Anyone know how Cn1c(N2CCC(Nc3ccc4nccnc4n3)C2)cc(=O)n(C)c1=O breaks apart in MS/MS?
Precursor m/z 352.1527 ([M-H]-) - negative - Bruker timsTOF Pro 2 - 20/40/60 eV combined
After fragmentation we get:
major at m/z 144.057 [C8H6N3-], 185.084 [C10H9N4-], 352.154 [C17H18N7O2-].
moderate at m/z 145.053 [C7H5N4-], 154.062 [C6H8N3O2-].
minor at m/z 97.040 [C4H5N2O-], 350.137.
CCS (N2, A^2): 189.2
